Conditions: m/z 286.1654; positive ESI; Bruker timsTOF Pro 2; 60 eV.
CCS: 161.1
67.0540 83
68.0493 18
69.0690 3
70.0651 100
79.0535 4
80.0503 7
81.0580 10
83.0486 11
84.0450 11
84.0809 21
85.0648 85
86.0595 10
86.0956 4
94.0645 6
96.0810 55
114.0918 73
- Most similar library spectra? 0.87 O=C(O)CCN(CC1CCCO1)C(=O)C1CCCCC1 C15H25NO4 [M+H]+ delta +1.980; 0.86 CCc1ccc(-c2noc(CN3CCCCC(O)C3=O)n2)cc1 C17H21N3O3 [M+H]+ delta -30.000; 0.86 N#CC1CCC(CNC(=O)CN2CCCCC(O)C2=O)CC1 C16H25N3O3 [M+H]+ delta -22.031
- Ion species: [M+H]+
- What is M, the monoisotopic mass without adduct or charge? 285.1576
- Composition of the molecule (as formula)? C14H23NO5
- Translate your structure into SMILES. O=C(O)CCN(CC1CCCO1)C(=O)C1CCCOC1
